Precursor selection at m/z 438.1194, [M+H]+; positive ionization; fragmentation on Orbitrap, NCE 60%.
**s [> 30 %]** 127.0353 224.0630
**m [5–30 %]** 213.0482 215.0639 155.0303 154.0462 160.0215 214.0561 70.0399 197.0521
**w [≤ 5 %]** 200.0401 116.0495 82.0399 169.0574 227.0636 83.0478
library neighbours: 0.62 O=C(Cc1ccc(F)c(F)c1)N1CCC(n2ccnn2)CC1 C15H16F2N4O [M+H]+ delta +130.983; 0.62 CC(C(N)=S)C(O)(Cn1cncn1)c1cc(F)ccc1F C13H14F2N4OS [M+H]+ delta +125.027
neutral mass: 437.1122
formula: C22H17F2N5OS
rdbe: 16
class: Benzenoids > Benzene and substituted derivatives > Phenylpropanes
smiles: CC(c1nc(-c2ccc(C#N)cc2)cs1)C(O)(Cn1cncn1)c1cc(F)ccc1F
name: Isavuconazole
